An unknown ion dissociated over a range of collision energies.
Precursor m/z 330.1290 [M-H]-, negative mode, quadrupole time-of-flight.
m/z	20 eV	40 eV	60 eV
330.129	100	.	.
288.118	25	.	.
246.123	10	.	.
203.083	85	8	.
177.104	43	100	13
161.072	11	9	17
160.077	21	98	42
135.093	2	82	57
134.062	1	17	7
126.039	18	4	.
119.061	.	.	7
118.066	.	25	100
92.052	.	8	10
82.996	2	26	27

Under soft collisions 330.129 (C17H20N3O2S-) leads; under hard collisions 118.066 (C8H8N-) leads.
Major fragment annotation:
288.118 C15H18N3OS-, 246.123 C13H16N3O2-, 203.083 C11H11N2O2-, 177.104 C10H13N2O-, 161.072 C9H9N2O-, 160.077 C10H10NO-, 135.093 C8H11N2-, 134.062 C8H8NO-
Which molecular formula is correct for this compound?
C17H21N3O2S
Assigned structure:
CC(=O)Nc1cccc(C(C)NC(=O)NC(C)c2cccs2)c1
